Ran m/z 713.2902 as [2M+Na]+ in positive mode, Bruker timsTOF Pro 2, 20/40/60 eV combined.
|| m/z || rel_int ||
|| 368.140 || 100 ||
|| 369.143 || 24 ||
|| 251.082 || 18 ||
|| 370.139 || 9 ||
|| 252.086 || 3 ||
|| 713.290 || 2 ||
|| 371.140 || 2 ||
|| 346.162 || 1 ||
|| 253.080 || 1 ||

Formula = C18H23N3O2S
Smiles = C(=O)(C(C)Sc1nnc(-c2ccccc2C)o1)N1CCC(C)CC1
